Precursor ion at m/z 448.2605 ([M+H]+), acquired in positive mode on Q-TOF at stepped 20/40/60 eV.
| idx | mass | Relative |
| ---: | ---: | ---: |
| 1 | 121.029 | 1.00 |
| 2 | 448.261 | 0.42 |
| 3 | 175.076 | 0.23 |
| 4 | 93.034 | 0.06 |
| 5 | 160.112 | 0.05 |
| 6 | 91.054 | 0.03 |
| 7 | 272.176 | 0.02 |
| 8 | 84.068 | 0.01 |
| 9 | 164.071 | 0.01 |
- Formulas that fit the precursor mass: C24H40ClF2NS (-1.3 ppm), C27H33N3O3 (+2.3 ppm), C22H42ClN3S2 (+5.3 ppm); 93 CHNOPSFCl formulas within 10 ppm
- Formula: C27H33N3O3
- Characteristic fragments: 91.054 = benzyl/tropylium
- Best-matching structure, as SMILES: O=C(c1ccc(OCC2CC2)cc1)N1CCN(C2CCCN(Cc3ccccc3)C2=O)CC1
- What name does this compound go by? 1-benzyl-3-{4-[4-(cyclopropylmethoxy)benzoyl]piperazin-1-yl}piperidin-2-one
